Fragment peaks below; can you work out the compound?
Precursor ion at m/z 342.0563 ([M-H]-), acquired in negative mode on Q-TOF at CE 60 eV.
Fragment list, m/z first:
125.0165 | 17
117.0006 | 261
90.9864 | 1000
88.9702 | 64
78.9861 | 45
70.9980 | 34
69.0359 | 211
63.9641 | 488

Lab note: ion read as [M-H]-, so M = 342.0563 + 1.0073 = 343.0636 Da.
formula_candidates=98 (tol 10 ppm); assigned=C15H18ClNO4S; error=-2.7 ppm; rdbe=7
With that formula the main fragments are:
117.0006 C4H5O2S-, loss of C11H12ClNO2
90.9864 C2H3O2S-, loss of C13H14ClNO2
88.9702 C2HO2S-, loss of C13H16ClNO2
78.9861 CH3O2S-, loss of C14H14ClNO2
63.9641 O2S-, loss of C15H17ClNO2
Bond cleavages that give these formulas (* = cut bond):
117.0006 *C1CCS(=O)(=O)C1
Correct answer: C=CCN(Cc1c(Cl)cccc1C(=O)O)C1CCS(=O)(=O)C1 with formula C15H18ClNO4S
A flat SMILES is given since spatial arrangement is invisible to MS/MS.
